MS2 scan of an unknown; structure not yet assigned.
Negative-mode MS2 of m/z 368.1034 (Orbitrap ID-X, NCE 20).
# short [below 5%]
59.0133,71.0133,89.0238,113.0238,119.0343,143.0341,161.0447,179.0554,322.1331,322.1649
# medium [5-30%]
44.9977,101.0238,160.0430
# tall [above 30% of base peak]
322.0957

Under [M+HCOO]-, neutral M equals 368.1034 - 44.9982 = 323.1052 Da.
Mass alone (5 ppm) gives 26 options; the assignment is C12H21NO7S, error +4.1 ppm, RDBE 3.
Fragments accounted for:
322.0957 C12H20NO7S-, loss of formic acid from the adduct (CH2O2)
161.0447 C6H9O5-, loss of C7H13NO4S
160.0430 C6H10NO2S-, loss of C7H12O7
119.0343 C4H7O4-, loss of C9H15NO5S
101.0238 C4H5O3-, loss of C9H17NO6S
89.0238 C3H5O3-, loss of C10H17NO6S
44.9977 CHO2-, loss of C12H21NO7S
Substructures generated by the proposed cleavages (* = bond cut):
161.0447 *C1OC(CO)C(O)C(O)C1O
160.0430 *OCCNC(=O)C=CSC
119.0343 *OC(CO)C(O)C(*)O
101.0238 *C(O)C(O)C(*)CO
Identified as Entadamide-a-beta-d-glucopyranoside (C12H21NO7S); SMILES: CSC=CC(=O)NCCOC1OC(CO)C(O)C(O)C1O
